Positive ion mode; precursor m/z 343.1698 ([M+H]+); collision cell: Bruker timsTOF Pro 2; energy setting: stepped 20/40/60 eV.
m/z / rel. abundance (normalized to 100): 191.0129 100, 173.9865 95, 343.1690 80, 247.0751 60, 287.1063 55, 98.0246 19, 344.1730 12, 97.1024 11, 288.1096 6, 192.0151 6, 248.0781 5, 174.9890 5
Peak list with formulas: 287.1063 C12H19N2O4S+, 247.0751 C9H15N2O4S+, 173.9865 C5H4NO4S+, 97.1024 C7H13+
What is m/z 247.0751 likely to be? C9H15N2O4S+
Which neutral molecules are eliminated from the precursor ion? C4H8 (butene) to 287.1063
What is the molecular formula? C16H26N2O4S
Note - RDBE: 5
Functional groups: amide, sulfonamide, furan
Give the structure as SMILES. C1(C)CCCCC1NC(=O)c1ccc(S(=O)(=O)NC(C)(C)C)o1
Annotated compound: 5-(tert-butylsulfamoyl)-N-(2-methylcyclohexyl)furan-2-carboxamide
